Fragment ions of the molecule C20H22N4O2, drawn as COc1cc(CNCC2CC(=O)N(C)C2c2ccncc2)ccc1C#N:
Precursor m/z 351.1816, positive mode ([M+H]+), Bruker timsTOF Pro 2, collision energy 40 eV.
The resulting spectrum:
# big peaks (above 30% of base peak)
130.066 [C9H8N+],146.060 [C9H8NO+],161.108 [C10H13N2+],189.102 [C11H13N2O+]
# mid-size peaks (5-30%)
80.050 [C5H6N+],105.046 [C6H5N2+],116.050 [C8H6N+],117.058 [C8H7N+],118.066 [C8H8N+],120.069 [C7H8N2+],120.081 [C8H10N+],132.079,147.091 [C9H11N2+],158.060 [C10H8NO+],174.080 [C10H10N2O+],175.087 [C10H11N2O+],188.094 [C11H12N2O+]
# small peaks (below 5%)
91.055 [C7H7+],93.058 [C6H7N+],98.060 [C5H8NO+]
CCS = 181.8
